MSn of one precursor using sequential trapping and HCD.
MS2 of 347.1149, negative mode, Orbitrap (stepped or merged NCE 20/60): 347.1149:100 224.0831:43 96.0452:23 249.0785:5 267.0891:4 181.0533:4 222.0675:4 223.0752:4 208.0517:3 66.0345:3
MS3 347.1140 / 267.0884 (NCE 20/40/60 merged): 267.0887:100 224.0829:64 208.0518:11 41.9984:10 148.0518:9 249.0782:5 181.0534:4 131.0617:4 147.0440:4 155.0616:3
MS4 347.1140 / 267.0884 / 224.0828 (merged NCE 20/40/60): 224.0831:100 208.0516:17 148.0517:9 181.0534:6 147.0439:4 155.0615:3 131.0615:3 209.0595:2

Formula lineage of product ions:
C19H15N4O3-, minus C5H4O gives C14H11N4O2-, minus CHNO gives C13H10N3O-
Adduct	[M-H]-
Formula	C19H16N4O3
Smiles	Cc1nn(-c2ccccc2)c2[nH]cc(C(=O)NCc3ccco3)c(=O)c12
